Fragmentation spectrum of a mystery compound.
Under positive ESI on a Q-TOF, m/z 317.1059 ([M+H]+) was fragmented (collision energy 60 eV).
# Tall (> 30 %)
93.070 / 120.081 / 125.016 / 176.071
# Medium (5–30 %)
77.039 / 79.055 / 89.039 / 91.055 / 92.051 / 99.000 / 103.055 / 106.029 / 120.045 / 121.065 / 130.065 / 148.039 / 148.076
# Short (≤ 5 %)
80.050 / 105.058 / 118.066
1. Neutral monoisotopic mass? 316.0979
2. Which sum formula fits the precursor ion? C17H18ClN2O2+
3. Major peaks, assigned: 176.071 C10H10NO2+, 125.016 C7H6Cl+, 120.081 C8H10N+
4. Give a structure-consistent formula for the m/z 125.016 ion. C7H6Cl+
5. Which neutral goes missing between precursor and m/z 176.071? C7H8ClN
6. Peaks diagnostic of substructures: 125.016 = chlorobenzyl, 91.055 = benzyl/tropylium, 77.039 = phenyl
7. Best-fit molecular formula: C17H17ClN2O2
8. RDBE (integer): 10
9. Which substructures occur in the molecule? amide, benzene ring, pyridine, aryl chloride
10. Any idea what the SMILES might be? O=C(NCc1cccc(Cl)c1)c1cc2c([nH]c1=O)CCCC2
